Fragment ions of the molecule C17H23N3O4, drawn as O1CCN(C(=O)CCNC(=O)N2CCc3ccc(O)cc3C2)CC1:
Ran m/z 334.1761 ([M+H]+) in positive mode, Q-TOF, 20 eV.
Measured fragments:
88.076 : 4
121.065 : 2
142.088 : 2
150.092 : 81
176.071 : 10
185.093 : 100
205.099 : 5
247.109 : 63
334.177 : 17
Ion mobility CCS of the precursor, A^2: 186.4
